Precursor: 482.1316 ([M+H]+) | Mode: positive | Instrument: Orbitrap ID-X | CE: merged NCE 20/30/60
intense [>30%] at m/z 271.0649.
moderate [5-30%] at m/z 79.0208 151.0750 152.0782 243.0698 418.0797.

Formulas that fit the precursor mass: C23H23N5O3S2 (+0.2 ppm), C20H27ClF3N3OS2 (+1.5 ppm), C13H29FN5O7PS2 (+2.7 ppm), C22H18F2N7O2P (+3.2 ppm); 182 CHNOPSFCl formulas within 5 ppm. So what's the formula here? C23H23N5O3S2. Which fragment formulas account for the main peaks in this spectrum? 418.0797 C21H16N5OS2+; 271.0649 C13H11N4OS+; 243.0698 C12H11N4S+. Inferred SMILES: CCOC(=O)c1c(NC(=O)CSc2nnc3c4ccccc4n(CC)c3n2)sc2c1CCC2.
